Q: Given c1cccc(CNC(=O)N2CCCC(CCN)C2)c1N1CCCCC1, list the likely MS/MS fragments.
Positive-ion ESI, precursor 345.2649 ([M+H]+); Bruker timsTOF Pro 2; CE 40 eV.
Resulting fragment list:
146.0975(6%) (C10H12N+) | 155.1188(6%) (C8H15N2O+) | 162.1284(3%) (C11H16N+) | 167.1186(3%) (C9H15N2O+) | 174.1286(100%) (C12H16N+) | 217.1346(20%) (C13H17N2O+)
